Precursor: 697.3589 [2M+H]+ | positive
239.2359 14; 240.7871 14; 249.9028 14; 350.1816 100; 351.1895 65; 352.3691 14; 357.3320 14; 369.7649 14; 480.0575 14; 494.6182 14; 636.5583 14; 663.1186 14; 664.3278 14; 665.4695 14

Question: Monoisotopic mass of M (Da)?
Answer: 348.1762
Question: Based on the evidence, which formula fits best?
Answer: C18H22F2N4O
Question: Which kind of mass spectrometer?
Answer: Bruker timsTOF Pro 2
Question: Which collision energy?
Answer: 40 eV
Question: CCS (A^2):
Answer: 236.6
